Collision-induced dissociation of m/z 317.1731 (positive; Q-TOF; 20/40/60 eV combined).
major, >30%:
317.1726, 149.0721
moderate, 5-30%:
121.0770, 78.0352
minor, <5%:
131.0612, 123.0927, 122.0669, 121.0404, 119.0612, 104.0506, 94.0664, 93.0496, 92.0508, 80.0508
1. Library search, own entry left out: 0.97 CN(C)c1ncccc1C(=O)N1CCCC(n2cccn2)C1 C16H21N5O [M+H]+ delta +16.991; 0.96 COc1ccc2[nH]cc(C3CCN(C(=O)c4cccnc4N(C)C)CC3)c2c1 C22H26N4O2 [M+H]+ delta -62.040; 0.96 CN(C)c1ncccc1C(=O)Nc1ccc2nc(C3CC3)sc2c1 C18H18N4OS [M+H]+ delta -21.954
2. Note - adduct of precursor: [M+H]+
3. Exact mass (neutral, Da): 316.1648
4. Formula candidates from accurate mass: C12H21FN6O3 (-0.3 ppm), C15H20N6O2 (+3.3 ppm), C10H26FN4O4P (-5.5 ppm), C17H29ClOS (+9.7 ppm); 31 CHNOPSFCl formulas within 10 ppm
5. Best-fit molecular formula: C15H20N6O2
6. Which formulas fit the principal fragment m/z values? 149.0721 C8H9N2O+, 121.0770 C7H9N2+, 78.0352 C5H4N+
7. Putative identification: 2-(dimethylamino)-N-{[(2R,5S)-5-(1H-1,2,4-triazol-5-yl)oxolan-2-yl]methyl}pyridine-3-carboxamide
8. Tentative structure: CN(C)c1ncccc1C(=O)NCC1CCC(c2ncn[nH]2)O1
